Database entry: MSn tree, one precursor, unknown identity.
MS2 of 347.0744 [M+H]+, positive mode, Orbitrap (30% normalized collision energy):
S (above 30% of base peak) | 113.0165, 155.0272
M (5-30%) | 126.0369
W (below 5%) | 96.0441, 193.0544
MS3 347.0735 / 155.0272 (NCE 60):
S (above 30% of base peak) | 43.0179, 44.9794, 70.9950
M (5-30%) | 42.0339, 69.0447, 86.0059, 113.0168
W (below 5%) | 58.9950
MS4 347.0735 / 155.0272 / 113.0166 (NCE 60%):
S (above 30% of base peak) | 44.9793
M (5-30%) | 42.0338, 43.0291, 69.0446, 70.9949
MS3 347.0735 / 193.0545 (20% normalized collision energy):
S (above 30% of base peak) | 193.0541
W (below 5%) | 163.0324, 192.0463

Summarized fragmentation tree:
C14H15N6OS2+, minus C8H8N4S gives C6H7N2OS+, minus C2H2O gives C4H5N2S+
C14H15N6OS2+, minus C6H6N2OS gives C8H9N4S+
{"formula": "C14H14N6OS2", "smiles": "CC(=O)Nc1nc(CSc2nnc(-c3ccncc3)n2C)cs1"}
